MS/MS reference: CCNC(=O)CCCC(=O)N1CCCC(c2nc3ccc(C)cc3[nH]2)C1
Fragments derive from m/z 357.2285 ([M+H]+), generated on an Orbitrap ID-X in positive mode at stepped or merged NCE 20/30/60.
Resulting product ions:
{"mz": [44.013,70.065,72.044,84.081,114.091,127.086,138.092,142.086,144.081,147.092,159.092,171.149,187.123,199.123,216.150,242.129,270.160,284.177,312.171,357.228],
 "intensity": [75,120,144,505,527,174,72,272,157,151,357,479,220,232,999,39,85,65,408,672]}
